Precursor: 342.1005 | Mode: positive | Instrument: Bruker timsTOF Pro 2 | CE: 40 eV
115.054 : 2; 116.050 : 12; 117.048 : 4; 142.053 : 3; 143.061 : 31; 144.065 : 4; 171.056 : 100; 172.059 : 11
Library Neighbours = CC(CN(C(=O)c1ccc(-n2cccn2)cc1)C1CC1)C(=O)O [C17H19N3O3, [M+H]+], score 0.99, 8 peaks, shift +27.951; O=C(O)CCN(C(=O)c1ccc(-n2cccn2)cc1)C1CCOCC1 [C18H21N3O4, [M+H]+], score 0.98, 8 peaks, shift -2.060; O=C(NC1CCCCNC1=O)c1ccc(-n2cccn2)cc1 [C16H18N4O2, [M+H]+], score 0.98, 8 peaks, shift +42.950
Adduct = [M+H]+
Neutral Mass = 341.0931
Candidate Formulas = C15H19NO6S (-0.2 ppm), C18H16ClN3O2 (+0.3 ppm), C10H20ClN5O4S (+2.3 ppm), C12H21Cl2N3O4 (+6.8 ppm); 78 CHNOPSFCl formulas within 10 ppm
Formula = C18H16ClN3O2
Precursor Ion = C18H17ClN3O2+
Name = N-(4-chloro-2-methoxy-5-methylphenyl)-4-(1H-pyrazol-1-yl)benzamide
Smiles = COc1cc(Cl)c(C)cc1NC(=O)c1ccc(-n2cccn2)cc1
